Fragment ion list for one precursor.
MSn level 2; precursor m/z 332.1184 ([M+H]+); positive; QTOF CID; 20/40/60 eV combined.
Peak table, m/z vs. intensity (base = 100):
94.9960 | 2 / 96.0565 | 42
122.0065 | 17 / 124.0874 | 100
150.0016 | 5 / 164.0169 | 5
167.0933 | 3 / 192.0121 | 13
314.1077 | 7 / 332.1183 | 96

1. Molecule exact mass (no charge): 331.1103
2. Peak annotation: 314.1077 C15H16N5OS+, 192.0121 C9H6NO2S+, 164.0169 C8H6NOS+, 150.0016 C7H4NOS+, 124.0874 C6H10N3+, 122.0065 C6H4NS+, 96.0565 C4H6N3+
3. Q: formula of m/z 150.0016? C7H4NOS+
4. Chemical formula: C15H17N5O2S
5. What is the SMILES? CCn1cnnc1CCNC(=O)c1nc(-c2cccs2)oc1C
